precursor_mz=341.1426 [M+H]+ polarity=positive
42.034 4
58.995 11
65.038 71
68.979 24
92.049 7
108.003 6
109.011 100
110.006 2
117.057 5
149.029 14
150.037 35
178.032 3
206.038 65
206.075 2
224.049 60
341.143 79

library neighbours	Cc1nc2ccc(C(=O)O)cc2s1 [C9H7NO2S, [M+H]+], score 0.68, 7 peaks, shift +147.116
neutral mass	340.1358
formula	C18H20N4OS
smiles	Cc1nc(C)c(-c2cc(C(=O)NCCCc3ccccc3)n[nH]2)s1
name	3-(2,4-dimethylthiazol-5-yl)-N-(3-phenylpropyl)-1H-pyrazole-5-carboxamide
instrument	Orbitrap ID-X, MSn scans merged into one pseudo-MS2
collision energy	stepped or merged NCE 20/40/45/60
